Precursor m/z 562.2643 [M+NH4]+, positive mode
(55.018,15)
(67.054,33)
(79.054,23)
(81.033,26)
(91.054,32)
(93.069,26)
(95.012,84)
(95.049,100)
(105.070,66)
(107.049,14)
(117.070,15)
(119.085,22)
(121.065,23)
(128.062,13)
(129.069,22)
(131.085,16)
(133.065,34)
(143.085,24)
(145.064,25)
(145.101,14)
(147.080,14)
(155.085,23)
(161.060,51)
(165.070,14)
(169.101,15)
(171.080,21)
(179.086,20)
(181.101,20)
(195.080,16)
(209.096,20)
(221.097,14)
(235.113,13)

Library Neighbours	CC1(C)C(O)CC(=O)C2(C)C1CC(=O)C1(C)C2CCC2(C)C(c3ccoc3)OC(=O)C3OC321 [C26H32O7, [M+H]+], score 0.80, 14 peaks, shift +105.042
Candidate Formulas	C29H36O10 (-0.7 ppm), C25H32F4N4O5 (-0.8 ppm), C23H40ClF2N2O6P (+4.4 ppm); 216 CHNOPSFCl formulas within 5 ppm
Formula	C29H36O10
Fragments	161.060 C10H9O2+, 133.065 C9H9O+, 105.070 C8H9+, 95.049 C6H7O+, 95.012 C5H3O2+
Class	Steroids and steroid derivatives / Steroid lactones
Smiles	COC(=O)C=CC12COC(C)(C)C1C(O)C(OC(C)=O)C1(C)C2CCC2(C)C(c3ccoc3)OC(=O)C3OC321
Instrument	Orbitrap ID-X
Collision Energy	NCE 60%
